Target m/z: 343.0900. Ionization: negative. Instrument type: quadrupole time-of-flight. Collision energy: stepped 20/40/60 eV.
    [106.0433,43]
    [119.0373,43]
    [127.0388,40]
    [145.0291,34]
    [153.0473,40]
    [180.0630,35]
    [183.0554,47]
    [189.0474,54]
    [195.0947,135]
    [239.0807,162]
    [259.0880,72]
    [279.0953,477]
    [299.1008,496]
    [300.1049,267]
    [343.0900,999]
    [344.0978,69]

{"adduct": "[M-H]-", "formula": "C15H15F3N2O4", "fragments": "299.1008 C14H14F3N2O2-; 279.0953 C14H13F2N2O2-; 259.0880 C14H12FN2O2-; 239.0807 C12H10F3N2-; 153.0473 C7H6FN2O-; 145.0291 C9H5O2-; 119.0373 C7H5NO-", "smiles": "O=C(O)c1ccc(C(=O)NC2CCCN(CC(F)(F)F)C2=O)cc1"}
